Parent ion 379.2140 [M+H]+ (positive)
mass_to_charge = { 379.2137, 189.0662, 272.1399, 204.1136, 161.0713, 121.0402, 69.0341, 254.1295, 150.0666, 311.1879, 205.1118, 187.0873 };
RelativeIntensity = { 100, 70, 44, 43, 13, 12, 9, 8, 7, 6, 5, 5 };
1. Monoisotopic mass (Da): 378.2056
2. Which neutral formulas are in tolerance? C16H28F2N4O4 (-3.0 ppm), C22H26N4O2 (+3.0 ppm), C15H23FN10O (+7.1 ppm), C15H31N4O5P (+9.3 ppm); 48 CHNOPSFCl formulas within 10 ppm
3. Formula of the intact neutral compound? C22H26N4O2
4. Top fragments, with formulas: 272.1399 C15H18N3O2+; 204.1136 C11H14N3O+; 189.0662 C10H9N2O2+; 161.0713 C9H9N2O+; 121.0402 C6H5N2O+
5. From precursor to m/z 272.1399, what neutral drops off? C7H9N
6. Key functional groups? amide; aniline nitrogen; benzene ring; pyridine; piperidine
7. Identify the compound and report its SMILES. Cc1cccc(NC2CCN(C(=O)c3ccnc(NC(=O)C4CC4)c3)CC2)c1
8. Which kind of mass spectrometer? Bruker timsTOF Pro 2
9. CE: stepped 20/40/60 eV
10. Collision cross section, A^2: 190.8
